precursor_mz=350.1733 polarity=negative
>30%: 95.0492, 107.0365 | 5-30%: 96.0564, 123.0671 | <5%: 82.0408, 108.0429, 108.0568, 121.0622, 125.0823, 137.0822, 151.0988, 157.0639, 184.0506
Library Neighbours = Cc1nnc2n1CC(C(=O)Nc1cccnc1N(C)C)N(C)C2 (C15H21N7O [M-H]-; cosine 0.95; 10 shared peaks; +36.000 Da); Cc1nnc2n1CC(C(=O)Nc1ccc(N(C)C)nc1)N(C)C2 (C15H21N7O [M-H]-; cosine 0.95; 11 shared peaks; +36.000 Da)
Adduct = [M-H]-
Neutral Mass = 351.1808
Formula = C18H21N7O
Precursor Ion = C18H20N7O-
Fragments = 184.0506 C10H6N3O-; 151.0988 C7H11N4-; 125.0823 C5H9N4-; 123.0671 C5H7N4-; 107.0365 C4H3N4-
Groups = amide; tertiary amine; benzene ring; pyrazole
Smiles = Cc1nnc2n1CC(C(=O)Nc1cn(C)nc1-c1ccccc1)N(C)C2
Instrument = Bruker timsTOF Pro 2
Collision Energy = 60 eV
Ccs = 190.2
